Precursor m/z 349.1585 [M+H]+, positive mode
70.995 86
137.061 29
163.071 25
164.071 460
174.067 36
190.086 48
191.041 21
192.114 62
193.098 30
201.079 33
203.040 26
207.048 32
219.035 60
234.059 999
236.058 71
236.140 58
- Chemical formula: C18H24N2O3S
- Fragmentation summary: 234.059 C12H12NO2S+; 219.035 C11H9NO2S+
- Precursor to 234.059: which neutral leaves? C6H13NO
- Which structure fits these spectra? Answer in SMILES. COc1ccc(-c2nc(CN3CC(C)OC(C)C3)cs2)c(OC)c1
- Instrument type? Bruker timsTOF Pro 2
- CE: 40 eV
- CCS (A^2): 185.8
